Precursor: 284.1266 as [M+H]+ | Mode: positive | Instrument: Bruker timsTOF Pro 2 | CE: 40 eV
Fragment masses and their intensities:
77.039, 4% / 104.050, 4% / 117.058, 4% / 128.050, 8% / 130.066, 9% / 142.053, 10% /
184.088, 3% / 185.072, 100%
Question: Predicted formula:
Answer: C13H13N7O
Question: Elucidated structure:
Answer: Cc1cn(-c2ccccc2)nc1C(=O)NCc1nnn[nH]1
Question: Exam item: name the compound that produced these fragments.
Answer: 4-methyl-1-phenyl-N-[(1H-1,2,3,4-tetrazol-5-yl)methyl]-1H-pyrazole-3-carboxamide
